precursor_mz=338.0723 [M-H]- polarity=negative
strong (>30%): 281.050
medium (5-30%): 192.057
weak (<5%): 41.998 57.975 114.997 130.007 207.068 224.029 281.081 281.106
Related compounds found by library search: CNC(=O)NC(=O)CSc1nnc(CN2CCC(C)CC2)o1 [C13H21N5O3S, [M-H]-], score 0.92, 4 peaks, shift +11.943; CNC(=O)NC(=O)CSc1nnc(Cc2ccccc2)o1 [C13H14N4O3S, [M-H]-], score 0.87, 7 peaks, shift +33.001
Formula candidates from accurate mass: C13H14FN5O3S (-1.7 ppm), C14H20Cl2FNO3 (-2.5 ppm), C21H10FN3O (-3.6 ppm); 42 CHNOPSFCl formulas within 5 ppm
What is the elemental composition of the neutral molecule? C13H14FN5O3S
Assign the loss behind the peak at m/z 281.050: C2H3NO
Translate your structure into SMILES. CNC(=O)NC(=O)CSc1nnc(CNc2ccc(F)cc2)o1
Instrument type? Orbitrap ID-X
Which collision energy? NCE 20
